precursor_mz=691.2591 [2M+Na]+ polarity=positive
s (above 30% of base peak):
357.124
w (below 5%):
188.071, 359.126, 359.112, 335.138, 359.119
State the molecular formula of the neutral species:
C17H22N2O3S
Unsaturation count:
8
Translate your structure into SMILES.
CC1CN(C(=O)c2ccc3c(c2)CCC(=O)N3C)CCS(=O)C1
MS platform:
Bruker timsTOF Pro 2
CE:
20/40/60 eV combined
Collision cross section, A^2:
260.3
